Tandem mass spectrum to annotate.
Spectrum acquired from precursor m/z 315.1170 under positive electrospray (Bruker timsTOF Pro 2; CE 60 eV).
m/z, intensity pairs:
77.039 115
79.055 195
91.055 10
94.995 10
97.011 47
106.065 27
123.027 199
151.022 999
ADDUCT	[M+H]+
PRECURSOR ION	C17H19N2O2S+
FRAGMENTS	151.022 C8H7OS+; 123.027 C7H7S+; 97.011 C5H5S+; 79.055 C6H7+; 77.039 C6H5+
DIAGNOSTIC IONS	77.039 = phenyl
FORMULA	C17H18N2O2S
SMILES	CNC(=O)Cc1ccc(NC(=O)c2cc3c(s2)CCC3)cc1
NAME	N-{4-[(methylcarbamoyl)methyl]phenyl}-4H,5H,6H-cyclopenta[b]thiophene-2-carboxamide
